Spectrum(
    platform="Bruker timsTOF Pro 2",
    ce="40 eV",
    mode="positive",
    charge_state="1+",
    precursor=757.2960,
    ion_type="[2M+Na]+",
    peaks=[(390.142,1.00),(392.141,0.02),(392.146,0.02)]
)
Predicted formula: C20H21N3O4
Assign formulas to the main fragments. 390.142 C20H21N3NaO4+
